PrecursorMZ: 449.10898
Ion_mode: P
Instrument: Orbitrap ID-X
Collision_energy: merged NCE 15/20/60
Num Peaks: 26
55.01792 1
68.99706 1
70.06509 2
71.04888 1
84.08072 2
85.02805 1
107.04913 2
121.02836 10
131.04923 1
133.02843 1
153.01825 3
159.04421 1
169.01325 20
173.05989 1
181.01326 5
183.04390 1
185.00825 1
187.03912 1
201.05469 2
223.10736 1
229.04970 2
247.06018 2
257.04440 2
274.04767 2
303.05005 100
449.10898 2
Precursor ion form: [M+H]+
Give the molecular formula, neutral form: C21H20O11
From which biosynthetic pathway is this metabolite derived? Shikimates and Phenylpropanoids; Flavonoids; Flavonols
Please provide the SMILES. CC1OC(Oc2cc(O)c3c(=O)c(O)c(-c4ccc(O)cc4)oc3c2O)C(O)C(O)C1O
Identify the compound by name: Rhodionin
Known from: Rhodiola rosea, Rhodiola crenulata, Rhodiola sachalinensis
